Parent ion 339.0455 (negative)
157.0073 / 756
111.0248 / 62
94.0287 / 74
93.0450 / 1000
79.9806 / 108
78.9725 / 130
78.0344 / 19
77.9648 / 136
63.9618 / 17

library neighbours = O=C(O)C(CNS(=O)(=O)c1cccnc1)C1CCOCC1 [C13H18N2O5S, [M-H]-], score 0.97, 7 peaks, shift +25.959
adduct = [M-H]-
formula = C14H13FN2O5S
smiles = O=C(O)C(CNS(=O)(=O)c1cccnc1)Oc1ccc(F)cc1
instrument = Bruker timsTOF Pro 2
collision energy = 60 eV
ccs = 183.1
